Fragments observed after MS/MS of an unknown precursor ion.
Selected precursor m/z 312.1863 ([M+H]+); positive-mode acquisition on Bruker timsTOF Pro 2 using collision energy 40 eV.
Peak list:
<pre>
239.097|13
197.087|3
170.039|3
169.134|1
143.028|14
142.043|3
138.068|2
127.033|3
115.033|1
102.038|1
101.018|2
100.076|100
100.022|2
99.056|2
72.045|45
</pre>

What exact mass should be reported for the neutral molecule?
311.1780
Elemental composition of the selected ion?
C14H26N5OS+
Give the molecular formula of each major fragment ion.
239.097 C10H15N4OS+; 197.087 C8H13N4S+; 142.043 C5H8N3S+; 127.033 C5H7N2S+; 100.076 C5H10NO+; 72.045 C3H6NO+
Peak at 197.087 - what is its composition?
C8H13N4S+
Can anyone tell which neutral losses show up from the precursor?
C4H11N (diethylamine) to 239.097
Identify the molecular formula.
C14H25N5OS
Degrees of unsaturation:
5
Key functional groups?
urea; piperazine
Q: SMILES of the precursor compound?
CCN(CC)C(=O)N1CCN(c2nc(C(C)C)ns2)CC1
